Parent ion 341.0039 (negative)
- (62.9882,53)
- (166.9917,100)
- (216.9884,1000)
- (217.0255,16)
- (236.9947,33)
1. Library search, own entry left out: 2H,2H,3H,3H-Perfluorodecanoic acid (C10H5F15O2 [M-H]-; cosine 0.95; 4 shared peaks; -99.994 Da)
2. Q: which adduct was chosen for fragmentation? [M-H]-
3. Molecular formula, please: C8H5F11O2
4. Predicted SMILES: O=C(O)CCC(F)(F)C(F)(F)C(F)(F)C(F)(F)C(F)(F)F
5. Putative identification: 2H,2H,3H,3H-Perfluorooctanoic acid
6. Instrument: Orbitrap ID-X
7. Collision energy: 60% (normalized)
